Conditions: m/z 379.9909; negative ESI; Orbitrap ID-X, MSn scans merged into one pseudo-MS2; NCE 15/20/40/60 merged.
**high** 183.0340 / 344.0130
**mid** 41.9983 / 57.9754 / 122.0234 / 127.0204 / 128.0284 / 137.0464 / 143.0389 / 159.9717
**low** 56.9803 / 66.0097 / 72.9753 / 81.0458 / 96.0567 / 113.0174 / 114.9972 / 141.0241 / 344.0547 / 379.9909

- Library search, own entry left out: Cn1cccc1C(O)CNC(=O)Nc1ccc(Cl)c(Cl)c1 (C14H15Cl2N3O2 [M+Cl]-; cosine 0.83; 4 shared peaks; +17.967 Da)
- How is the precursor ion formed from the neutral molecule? [M+Cl]-
- Which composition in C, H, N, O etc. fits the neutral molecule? C12H13Cl2N5OS
- Precursor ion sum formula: C12H13Cl3N5OS-
- Annotate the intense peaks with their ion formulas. 344.0130 C12H12Cl2N5OS-, 183.0340 C6H7N4OS-, 57.9754 CNS-
- What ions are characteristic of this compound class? 41.9983 = cyanate
- Give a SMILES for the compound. Clc1cc(Cl)cc(NC(=O)CSc2nnc(CC)n2N)c1
